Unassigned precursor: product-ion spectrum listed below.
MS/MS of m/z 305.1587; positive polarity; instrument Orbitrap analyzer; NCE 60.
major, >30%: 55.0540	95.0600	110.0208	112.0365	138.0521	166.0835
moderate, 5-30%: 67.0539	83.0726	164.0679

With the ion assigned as [M+H]+, the free molecule has mass 305.1587 - 1.0073 = 304.1514.
There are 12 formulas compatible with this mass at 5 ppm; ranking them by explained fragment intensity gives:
C13H19F3N4O +1.1 ppm, 100%
C11H16N10O +1.9 ppm, 100%
C9H21N8O2P -3.6 ppm, 96%
Candidates C13H19F3N4O and C11H16N10O share identical fragment coverage; final call C13H19F3N4O (+1.1 ppm, RDBE 5).
Fragment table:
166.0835 C7H11F3N+, loss of C6H9N3O
138.0521 C5H7F3N+, loss of C8H13N3O
112.0365 C3H5F3N+, loss of C10H15N3O
110.0208 C3H3F3N+, loss of C10H17N3O
95.0600 C5H7N2+, loss of C8H13F3N2O
67.0539 C5H7+, loss of C8H13F3N4O
55.0540 C4H7+, loss of C9H13F3N4O
Likely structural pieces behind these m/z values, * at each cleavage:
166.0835 *C1CCN(CC(F)(F)F)CC1
95.0600 *C(C)n1cccn1
These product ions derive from CC(C(=O)NC1CCN(CC(F)(F)F)CC1)n1cccn1, molecular formula C13H19F3N4O.
